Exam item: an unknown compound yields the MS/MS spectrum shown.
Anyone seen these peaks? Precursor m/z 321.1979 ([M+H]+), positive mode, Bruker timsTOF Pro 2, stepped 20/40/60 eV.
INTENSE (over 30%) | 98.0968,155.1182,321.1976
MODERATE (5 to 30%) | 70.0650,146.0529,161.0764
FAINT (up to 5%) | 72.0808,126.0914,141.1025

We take [M+H]+, so the intact neutral weighs 321.1979 - 1.0073 = 320.1906 Da.
How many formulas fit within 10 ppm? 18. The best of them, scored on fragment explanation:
C15H26F2N2O3 -1.6 ppm, 92%
C18H25FN2O2 +1.9 ppm, 100%
C10H24N8O4 -4.5 ppm, 92%
C21H24N2O +5.5 ppm, 92%
C11H22F2N8O +6.7 ppm, 97%
Scoring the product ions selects C18H25FN2O2 (mass error +1.9 ppm, RDBE 7).
Fragment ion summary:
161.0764 C11H10F+, loss of C7H16N2O2
155.1182 C8H15N2O+, loss of C10H11FO
146.0529 C10H7F+, loss of C8H19N2O2
98.0968 C6H12N+, loss of C12H14FNO2
70.0650 C4H8N+, loss of C14H18FNO2
Which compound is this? 2-[cyclopropyl(ethyl)amino]-N-{[(2R,3S)-2-(4-fluorophenyl)oxolan-3-yl]methyl}acetamide, C18H25FN2O2, SMILES CCN(CC(=O)NCC1CCOC1c1ccc(F)cc1)C1CC1.
